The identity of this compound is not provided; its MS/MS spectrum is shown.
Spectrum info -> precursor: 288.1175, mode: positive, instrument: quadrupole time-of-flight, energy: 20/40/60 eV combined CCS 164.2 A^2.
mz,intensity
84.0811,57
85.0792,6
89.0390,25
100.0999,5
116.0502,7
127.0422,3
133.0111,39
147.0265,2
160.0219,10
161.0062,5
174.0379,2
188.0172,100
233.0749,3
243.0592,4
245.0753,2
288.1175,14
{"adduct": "[M+H]+", "formula": "C15H17N3OS", "smiles": "CN(C)C1CN(C(=O)c2ncsc2-c2ccccc2)C1", "name": "N,N-dimethyl-1-(5-phenyl-1,3-thiazole-4-carbonyl)azetidin-3-amine"}
